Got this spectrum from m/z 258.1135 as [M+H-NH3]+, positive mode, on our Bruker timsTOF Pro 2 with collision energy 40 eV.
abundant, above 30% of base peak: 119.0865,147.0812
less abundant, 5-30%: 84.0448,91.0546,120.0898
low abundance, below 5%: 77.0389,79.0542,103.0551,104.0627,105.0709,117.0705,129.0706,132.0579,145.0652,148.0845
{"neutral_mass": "274.1317", "formula": "C15H18N2O3", "fragments": "147.0812 C10H11O+; 119.0865 C9H11+; 117.0705 C9H9+; 91.0546 C7H7+; 84.0448 C4H6NO+", "diagnostic_ions": "91.0546 = benzyl/tropylium", "smiles": "Cc1cc2c(cc1C)C(C(=O)NC1(C(N)=O)CC1)CO2"}
